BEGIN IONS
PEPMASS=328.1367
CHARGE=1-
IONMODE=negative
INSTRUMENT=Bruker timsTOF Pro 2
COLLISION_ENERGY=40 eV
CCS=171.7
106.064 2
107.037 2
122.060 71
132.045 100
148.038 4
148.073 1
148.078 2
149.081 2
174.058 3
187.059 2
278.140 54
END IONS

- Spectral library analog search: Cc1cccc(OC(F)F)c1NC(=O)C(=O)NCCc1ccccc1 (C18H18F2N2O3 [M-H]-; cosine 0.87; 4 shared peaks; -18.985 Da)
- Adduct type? [M-H]-
- What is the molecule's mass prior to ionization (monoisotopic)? 329.1439
- Possible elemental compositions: C16H21F2NO4 (+0.3 ppm), C13H22F3NO5 (-3.1 ppm), C17H22F3NS (+4.5 ppm), C16H22ClF2N3 (-9.3 ppm); 44 CHNOPSFCl formulas within 10 ppm
- Proposed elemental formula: C16H21F2NO4
- What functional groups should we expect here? amide, benzene ring
- Connectivity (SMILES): C1COC(COC(C)C(=O)Nc2c(C)cccc2OC(F)F)C1
